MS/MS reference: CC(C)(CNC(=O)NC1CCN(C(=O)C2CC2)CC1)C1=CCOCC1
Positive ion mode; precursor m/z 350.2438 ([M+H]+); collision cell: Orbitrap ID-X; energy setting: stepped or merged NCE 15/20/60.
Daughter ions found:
55.0542	4
56.0495	3
67.0542	5
69.0334	34
82.0651	2
84.0807	27
101.1073	2
110.0601	6
127.0866	48
152.1071	5
153.0660	6
156.1383	6
169.1336	25
195.1128	100
212.1394	3
224.1394	33
350.2432	42
